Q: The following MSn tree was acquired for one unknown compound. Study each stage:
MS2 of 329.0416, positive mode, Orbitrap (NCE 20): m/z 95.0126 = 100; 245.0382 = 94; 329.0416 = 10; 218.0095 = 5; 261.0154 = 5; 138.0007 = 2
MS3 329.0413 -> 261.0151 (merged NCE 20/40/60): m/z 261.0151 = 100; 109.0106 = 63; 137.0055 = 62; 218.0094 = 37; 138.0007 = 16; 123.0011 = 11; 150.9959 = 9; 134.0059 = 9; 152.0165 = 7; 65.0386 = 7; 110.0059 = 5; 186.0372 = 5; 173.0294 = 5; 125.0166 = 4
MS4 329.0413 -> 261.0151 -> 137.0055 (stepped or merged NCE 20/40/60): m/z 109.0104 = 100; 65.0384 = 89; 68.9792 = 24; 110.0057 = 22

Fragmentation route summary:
C16H13N2O2S2+ -(C4H4O)-> C12H9N2OS2+ -(C5H4N2S)-> C7H5OS+
ADDUCT	[M+H]+
FORMULA	C16H12N2O2S2
SMILES	s1cccc1C1CC(c2cccs2)=NN1C(=O)c1ccco1
